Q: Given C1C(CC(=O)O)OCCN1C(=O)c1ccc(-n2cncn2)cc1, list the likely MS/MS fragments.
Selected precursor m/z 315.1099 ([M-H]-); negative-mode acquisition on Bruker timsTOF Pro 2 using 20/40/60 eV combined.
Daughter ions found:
> 30 %: [144.056 [C8H6N3-]	188.046]
5–30 %: [231.089 [C11H11N4O2-]	315.111 [C15H15N4O4-]]
≤ 5 %: [68.025 [C2H2N3-]	143.048	186.065	239.095 [C13H11N4O-]]
